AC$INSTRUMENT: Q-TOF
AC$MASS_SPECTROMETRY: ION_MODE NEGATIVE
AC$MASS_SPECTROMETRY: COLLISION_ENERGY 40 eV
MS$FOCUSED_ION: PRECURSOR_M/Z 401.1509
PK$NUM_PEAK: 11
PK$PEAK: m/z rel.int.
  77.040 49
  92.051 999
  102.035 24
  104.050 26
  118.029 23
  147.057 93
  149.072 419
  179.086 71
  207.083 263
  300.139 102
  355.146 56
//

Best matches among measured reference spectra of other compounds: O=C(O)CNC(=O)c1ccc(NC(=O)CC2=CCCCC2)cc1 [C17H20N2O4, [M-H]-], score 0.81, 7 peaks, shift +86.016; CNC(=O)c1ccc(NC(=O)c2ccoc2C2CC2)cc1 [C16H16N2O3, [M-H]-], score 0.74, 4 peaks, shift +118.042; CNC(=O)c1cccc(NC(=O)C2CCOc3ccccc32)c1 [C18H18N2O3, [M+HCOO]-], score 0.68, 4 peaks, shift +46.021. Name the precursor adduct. [M-H]-. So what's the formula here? C24H22N2O4. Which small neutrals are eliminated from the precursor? CH2O2 (formic acid (or H2O + CO)) to 355.146. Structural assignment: O=C(O)CNC(=O)c1ccc(NC(=O)c2ccccc2CCc2ccccc2)cc1.
